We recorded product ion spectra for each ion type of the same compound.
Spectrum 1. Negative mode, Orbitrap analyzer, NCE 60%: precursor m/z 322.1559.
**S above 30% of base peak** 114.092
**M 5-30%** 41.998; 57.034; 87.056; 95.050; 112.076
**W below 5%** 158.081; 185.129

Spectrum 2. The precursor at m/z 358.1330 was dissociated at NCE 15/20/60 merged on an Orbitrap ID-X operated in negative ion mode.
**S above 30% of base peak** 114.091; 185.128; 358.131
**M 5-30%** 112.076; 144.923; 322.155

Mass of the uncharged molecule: 323.1632 from 322.1559 as [M-H]-; 323.1636 from 358.1330 as [M+Cl]-.
formula	C16H22FN3O3
fragments	from the [M-H]- precursor, 114.092 C6H12NO-, 112.076 C6H10NO-, 95.050 C6H7O-, 87.056 C3H7N2O-, 57.034 C3H5O-
smiles	CCNC(=O)NC1CCCC(OC(=O)Nc2ccc(F)cc2)C1
